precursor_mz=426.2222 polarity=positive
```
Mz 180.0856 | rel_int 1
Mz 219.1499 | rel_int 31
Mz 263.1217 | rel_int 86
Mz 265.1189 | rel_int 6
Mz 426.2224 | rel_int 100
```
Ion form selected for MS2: [M+H]+. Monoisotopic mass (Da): 425.2137. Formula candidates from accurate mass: C21H29F6NO (-1.0 ppm), C11H30F3N9O3S (+1.1 ppm), C24H31N3O2S (+2.9 ppm), C19H37FNO4PS (-3.7 ppm), C16H35N5O4S2 (+4.4 ppm); 94 CHNOPSFCl formulas within 10 ppm. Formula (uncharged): C24H31N3O2S. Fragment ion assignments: 263.1217 C14H19N2OS+; 219.1499 C13H19N2O+. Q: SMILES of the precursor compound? Cc1cc(C)c(NC(=O)CN(C)CC(=O)N2CCC(C)Sc3ccccc32)c(C)c1. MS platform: Bruker timsTOF Pro 2. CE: 20 eV. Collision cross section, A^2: 203.1.
